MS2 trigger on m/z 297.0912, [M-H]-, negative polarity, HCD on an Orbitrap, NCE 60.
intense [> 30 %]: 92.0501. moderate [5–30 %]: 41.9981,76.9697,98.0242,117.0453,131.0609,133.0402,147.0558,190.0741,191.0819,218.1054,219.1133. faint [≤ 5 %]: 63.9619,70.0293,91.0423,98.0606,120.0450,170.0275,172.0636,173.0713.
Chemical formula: C13H18N2O4S. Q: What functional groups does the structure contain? amide; alcohol; aniline nitrogen; sulfonamide; benzene ring. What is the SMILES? CS(=O)(=O)Nc1ccc(C(=O)NCC2(O)CCC2)cc1.
